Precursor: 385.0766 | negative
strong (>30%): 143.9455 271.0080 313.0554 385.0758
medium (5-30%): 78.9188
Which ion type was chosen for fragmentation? [M-H]-. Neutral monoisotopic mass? 386.0841. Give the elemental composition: C16H23BrN2O4. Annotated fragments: 313.0554 C13H18BrN2O2-, 271.0080 C10H12BrN2O2-, 143.9455 C4H3BrN-. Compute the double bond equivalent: 6. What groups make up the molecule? carboxylic acid; amide; aryl bromide. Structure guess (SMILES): CC(C)n1cc(Br)cc1C(=O)N(CCC(=O)O)CC1CCCO1. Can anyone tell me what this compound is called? 3-{1-[4-bromo-1-(propan-2-yl)-1H-pyrrol-2-yl]-N-[(oxolan-2-yl)methyl]formamido}propanoic acid. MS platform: Bruker timsTOF Pro 2. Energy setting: stepped 20/40/60 eV. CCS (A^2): 192.6.
